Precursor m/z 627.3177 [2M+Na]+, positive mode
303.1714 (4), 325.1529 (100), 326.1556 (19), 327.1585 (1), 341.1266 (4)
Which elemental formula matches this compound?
C17H22N2O3
Which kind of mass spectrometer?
Bruker timsTOF Pro 2
Which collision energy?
stepped 20/40/60 eV
CCS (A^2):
293.8
